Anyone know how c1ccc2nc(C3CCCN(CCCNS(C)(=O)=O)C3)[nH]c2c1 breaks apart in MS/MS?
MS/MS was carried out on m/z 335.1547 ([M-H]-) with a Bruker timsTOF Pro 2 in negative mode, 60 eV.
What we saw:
(257.1779, 14) [C15H21N4-] (226.1344, 12) [C14H16N3-] (200.1200, 41) [C12H14N3-] (198.1050, 34) [C12H12N3-] (185.1086, 8) [C12H13N2-] (183.0941, 10) [C12H11N2-] (171.0917, 10) (169.0764, 16) (157.0767, 9) (156.0686, 12) (143.0624, 100) [C9H7N2-] (131.0618, 45) [C8H7N2-] (130.0537, 21) [C8H6N2-] (117.0441, 6) [C7H5N2-] (93.9980, 59) [CH4NO2S-] (78.9743, 41) [HNO2S-]
CCS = 176.3
